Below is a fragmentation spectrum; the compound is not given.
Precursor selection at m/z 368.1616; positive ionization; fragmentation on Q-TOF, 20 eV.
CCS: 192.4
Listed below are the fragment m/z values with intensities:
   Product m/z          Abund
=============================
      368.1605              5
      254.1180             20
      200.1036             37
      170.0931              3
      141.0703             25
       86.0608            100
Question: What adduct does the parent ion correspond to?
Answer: [M+H]+
Question: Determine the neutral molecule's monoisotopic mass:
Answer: 367.1532
Question: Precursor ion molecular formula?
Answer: C20H22N3O4+
Question: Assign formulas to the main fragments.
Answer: 254.1180 C16H16NO2+, 200.1036 C8H14N3O3+, 170.0931 C7H12N3O2+, 141.0703 C11H9+, 86.0608 C4H8NO+
Question: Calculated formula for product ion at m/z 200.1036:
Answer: C8H14N3O3+
Question: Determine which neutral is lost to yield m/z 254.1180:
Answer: C4H6N2O2
Question: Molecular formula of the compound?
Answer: C20H21N3O4
Question: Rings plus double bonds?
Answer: 12
Question: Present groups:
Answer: amide; methoxy; benzene ring; morpholine
Question: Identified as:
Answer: 1-{3-[5-(methoxymethyl)-1,2,4-oxadiazol-3-yl]morpholin-4-yl}-2-(naphthalen-2-yl)ethan-1-one
Question: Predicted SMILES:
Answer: COCc1nc(C2COCCN2C(=O)Cc2ccc3ccccc3c2)no1
